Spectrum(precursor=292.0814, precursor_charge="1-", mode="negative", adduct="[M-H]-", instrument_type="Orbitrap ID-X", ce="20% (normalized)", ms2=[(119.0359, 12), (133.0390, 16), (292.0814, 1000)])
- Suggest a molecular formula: C13H10F3N5
- Groups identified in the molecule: benzene ring, pyrazole, pyrimidine, trifluoromethyl
- Elucidated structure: [nH]1ncc2c(NCc3cccc(C(F)(F)F)c3)ncnc12
